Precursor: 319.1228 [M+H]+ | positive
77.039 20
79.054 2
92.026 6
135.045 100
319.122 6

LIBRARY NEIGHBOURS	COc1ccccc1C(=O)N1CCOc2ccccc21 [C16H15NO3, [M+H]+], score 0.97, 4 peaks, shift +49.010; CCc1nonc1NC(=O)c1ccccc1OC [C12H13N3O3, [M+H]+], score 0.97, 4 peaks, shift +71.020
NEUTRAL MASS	318.1150
FORMULA	C15H18N4O2S
PRECURSOR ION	C15H19N4O2S+
FRAGMENTS	135.045 C8H7O2+; 77.039 C6H5+
SMILES	COc1ccccc1C(=O)N1CCN(c2nc(C)ns2)CC1
INSTRUMENT	Bruker timsTOF Pro 2
COLLISION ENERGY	20/40/60 eV combined
CCS	174.9
